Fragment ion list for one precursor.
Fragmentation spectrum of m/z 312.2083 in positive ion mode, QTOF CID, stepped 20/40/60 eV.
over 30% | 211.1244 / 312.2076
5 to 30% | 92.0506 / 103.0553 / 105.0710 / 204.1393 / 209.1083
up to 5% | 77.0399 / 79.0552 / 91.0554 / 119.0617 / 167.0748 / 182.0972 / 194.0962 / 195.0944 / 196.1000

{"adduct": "[M+H]+", "precursor_ion": "C19H26N3O+", "diagnostic_ions": "91.0554 = benzyl/tropylium, 77.0399 = phenyl", "formula": "C19H25N3O", "groups": "alcohol, tertiary amine, aniline nitrogen, benzene ring, pyridine, pyrrolidine", "smiles": "Cc1ccnc(NCc2ccccc2CN2CCCC2CO)c1"}
